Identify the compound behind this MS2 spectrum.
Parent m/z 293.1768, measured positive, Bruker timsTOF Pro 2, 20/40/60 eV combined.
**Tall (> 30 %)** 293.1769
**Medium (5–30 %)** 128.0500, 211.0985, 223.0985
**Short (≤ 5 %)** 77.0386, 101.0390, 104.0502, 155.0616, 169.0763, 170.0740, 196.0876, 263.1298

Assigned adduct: [M+H]+. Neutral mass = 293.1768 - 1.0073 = 292.1695 Da.
Formula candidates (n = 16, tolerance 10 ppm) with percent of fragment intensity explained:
C18H20N4 +2.5 ppm, 95%
C10H21F5N4 +3.0 ppm, 41%
C14H25FO5 +3.2 ppm, 49%
C8H18F2N10 +3.9 ppm, 88%
C10H24N6O2S +4.7 ppm, 57%
C18H20N4 is favoured by the fragmentation data (+2.5 ppm; RDBE 11).
What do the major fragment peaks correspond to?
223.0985 C13H11N4+, loss of C5H10
211.0985 C12H11N4+, loss of C6H10
196.0876 C12H10N3+, loss of C6H11N
Compound: c1(N2CCC(CC)C2)cc(-c2ccccc2)nc2ccnn12; Formula: C18H20N4
